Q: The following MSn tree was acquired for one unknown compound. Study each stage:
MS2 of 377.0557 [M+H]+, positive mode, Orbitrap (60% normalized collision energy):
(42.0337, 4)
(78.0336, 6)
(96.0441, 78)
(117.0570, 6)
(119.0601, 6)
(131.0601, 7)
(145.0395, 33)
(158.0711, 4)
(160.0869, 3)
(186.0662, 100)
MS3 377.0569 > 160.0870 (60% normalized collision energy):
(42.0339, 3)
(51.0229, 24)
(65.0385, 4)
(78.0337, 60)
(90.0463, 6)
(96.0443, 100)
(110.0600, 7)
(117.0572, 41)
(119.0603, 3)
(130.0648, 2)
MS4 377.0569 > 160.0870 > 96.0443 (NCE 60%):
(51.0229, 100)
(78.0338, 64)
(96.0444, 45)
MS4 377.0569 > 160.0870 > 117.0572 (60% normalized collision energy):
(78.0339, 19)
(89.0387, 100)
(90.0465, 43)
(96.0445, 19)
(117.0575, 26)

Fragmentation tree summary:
C17H15Cl2N4O2+ -(C8H5Cl2NO2)-> C9H10N3+ -(CH3N2)-> C8H7N+
Formula	C17H14Cl2N4O2
Name	N-(3,5-dichloro-4-methoxyphenyl)-5-methyl-1-(pyridin-2-yl)-1H-pyrazole-4-carboxamide
Smiles	COc1c(Cl)cc(NC(=O)c2cnn(-c3ccccn3)c2C)cc1Cl
